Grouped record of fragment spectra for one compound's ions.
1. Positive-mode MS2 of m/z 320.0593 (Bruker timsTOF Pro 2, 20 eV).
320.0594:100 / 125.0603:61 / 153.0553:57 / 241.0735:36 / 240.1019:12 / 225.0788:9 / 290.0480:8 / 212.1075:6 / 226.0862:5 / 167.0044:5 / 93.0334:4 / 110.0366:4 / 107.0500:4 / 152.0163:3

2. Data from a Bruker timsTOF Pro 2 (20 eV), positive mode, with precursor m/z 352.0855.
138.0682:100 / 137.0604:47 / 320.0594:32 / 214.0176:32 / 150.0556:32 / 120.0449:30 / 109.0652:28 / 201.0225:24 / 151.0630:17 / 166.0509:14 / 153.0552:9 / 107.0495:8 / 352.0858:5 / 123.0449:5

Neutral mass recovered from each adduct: 351.0782 from 320.0593 as [M+H-CH3OH]+, 351.0782 from 352.0855 as [M+H]+.
1. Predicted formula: C16H17NO6S
2. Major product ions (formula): from the [M+H-CH3OH]+ precursor, 290.0480 C14H12NO4S+, 167.0044 C7H5NO2S+, 125.0603 C7H9O2+, 107.0500 C7H7O+, 93.0334 C6H5O+
3. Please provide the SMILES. COC(=O)c1cccc(NS(=O)(=O)c2cc(OC)ccc2OC)c1
